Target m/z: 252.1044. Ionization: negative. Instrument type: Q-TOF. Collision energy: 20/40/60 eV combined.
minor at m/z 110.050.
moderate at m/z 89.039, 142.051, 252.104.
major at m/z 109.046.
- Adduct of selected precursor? [M-H]-
- Give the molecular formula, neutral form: C13H16FNO3
- Peak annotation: 142.051 C6H8NO3-, 109.046 C7H6F-, 89.039 C7H5-
- Which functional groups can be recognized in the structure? amide, alcohol, benzene ring, aryl fluoride
- Structure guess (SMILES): O=C(Cc1cccc(F)c1)NCC1(O)CCOC1
